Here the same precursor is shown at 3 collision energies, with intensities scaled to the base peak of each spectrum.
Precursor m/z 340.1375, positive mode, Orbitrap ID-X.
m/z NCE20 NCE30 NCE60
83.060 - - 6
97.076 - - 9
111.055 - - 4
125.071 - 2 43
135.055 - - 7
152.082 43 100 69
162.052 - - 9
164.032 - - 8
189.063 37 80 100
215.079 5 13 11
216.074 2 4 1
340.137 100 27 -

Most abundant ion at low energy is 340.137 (C15H17F3N5O+); at high energy it is 189.063 (C8H8F3N2+).
adduct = [M+H]+
fragments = 215.079 C10H10F3N2+; 189.063 C8H8F3N2+; 152.082 C7H10N3O+
formula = C15H16F3N5O
smiles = Cn1ccnc(N2CCN(c3ccc(C(F)(F)F)cn3)CC2)c1=O
